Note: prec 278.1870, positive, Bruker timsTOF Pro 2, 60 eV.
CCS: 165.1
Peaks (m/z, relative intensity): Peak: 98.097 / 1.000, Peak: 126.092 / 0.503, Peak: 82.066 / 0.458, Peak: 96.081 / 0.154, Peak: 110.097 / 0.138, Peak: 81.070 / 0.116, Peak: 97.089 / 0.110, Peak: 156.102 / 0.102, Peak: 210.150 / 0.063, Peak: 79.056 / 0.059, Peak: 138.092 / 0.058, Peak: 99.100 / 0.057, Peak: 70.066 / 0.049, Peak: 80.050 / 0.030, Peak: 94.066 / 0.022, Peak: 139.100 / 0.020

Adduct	[M+H]+
Neutral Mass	277.1790
Precursor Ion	C15H24N3O2+
Fragments	126.092 C7H12NO+, 110.097 C7H12N+, 98.097 C6H12N+, 96.081 C6H10N+, 82.066 C5H8N+
Formula	C15H23N3O2
Rdbe	6
Groups	amide; piperidine; pyrazole
Smiles	C=CCCOCC(=O)N1CCCCC1Cn1cccn1
